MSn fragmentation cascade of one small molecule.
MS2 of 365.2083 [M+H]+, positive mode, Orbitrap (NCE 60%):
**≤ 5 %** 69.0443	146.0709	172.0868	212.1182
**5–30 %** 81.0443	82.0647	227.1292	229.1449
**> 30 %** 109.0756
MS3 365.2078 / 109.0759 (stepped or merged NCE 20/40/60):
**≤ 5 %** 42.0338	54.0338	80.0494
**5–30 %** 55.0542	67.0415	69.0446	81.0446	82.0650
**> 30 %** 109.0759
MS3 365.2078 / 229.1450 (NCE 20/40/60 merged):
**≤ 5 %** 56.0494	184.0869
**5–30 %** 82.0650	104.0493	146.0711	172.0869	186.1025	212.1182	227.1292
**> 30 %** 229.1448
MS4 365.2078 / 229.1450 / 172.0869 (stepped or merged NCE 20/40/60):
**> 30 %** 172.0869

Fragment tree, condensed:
C20H25N6O+, minus C14H16N4O gives C6H9N2+
C20H25N6O+, minus C7H8N2O gives C13H17N4+, minus C3H7N gives C10H10N3+
1. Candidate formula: C20H24N6O
2. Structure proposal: CC(C)(C(=O)N1CCC(c2nc(-c3ccccc3)n[nH]2)CC1)c1cnc[nH]1
